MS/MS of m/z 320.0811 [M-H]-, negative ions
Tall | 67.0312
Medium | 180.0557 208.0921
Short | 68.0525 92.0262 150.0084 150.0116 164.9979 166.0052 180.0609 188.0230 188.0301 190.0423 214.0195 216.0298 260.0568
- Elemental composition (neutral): C15H16ClN3O3
- Propose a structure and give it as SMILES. CCn1nccc1C(=O)Nc1c(C)cc(Cl)cc1C(=O)OC
- State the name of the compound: methyl 5-chloro-2-(1-ethyl-1H-pyrazole-5-amido)-3-methylbenzoate
- MS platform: Bruker timsTOF Pro 2
- CE: 60 eV
- CCS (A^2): 171.0
